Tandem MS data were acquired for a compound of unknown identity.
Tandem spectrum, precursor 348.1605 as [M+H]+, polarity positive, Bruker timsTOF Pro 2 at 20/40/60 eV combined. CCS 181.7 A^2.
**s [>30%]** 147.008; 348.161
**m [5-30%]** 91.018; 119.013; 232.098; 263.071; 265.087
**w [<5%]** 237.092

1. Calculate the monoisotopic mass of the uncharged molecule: 347.1521
2. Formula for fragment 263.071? C17H11O3+
3. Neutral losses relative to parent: C5H11N (piperidine) to 263.071
4. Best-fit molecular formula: C22H21NO3
5. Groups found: amide, benzene ring, piperidine
6. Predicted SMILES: Cc1c(-c2ccccc2)oc2c(C(=O)N3CCCCC3)cccc2c1=O
7. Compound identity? 3-methyl-2-phenyl-8-(piperidine-1-carbonyl)-4H-chromen-4-one
